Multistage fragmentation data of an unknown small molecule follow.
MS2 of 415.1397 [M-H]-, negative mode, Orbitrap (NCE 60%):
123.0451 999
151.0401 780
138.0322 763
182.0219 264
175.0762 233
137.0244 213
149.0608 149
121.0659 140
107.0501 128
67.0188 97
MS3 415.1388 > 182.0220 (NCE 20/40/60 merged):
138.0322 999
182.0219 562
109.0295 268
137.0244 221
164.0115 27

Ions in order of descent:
C22H23O8- -(C14H17O3)-> C8H6O5-
Question: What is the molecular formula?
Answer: C22H24O8
Question: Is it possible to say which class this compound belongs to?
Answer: Organoheterocyclic compounds / Azaphilones
Question: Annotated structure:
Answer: CC=CC1=CC2=C(CO1)C(=O)C(C)(O)C(OC(=O)c1c(O)cc(OC)c(O)c1C)C2
